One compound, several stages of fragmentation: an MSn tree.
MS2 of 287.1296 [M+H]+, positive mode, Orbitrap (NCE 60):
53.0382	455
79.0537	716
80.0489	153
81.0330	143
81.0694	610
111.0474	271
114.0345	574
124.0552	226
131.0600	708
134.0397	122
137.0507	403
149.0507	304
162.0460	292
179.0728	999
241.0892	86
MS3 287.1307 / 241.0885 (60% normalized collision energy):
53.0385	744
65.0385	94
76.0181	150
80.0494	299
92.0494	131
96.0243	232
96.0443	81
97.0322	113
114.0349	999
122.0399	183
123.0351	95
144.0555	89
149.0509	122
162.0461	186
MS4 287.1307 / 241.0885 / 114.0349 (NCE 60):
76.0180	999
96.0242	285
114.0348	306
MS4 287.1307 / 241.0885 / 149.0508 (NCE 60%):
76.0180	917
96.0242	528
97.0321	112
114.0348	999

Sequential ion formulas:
C15H16FN4O+, minus C2H6O gives C13H10FN4+
1. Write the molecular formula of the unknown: C15H15FN4O
2. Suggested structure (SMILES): O=C(Nc1ccn(-c2ncccc2F)n1)C1CC12CCC2
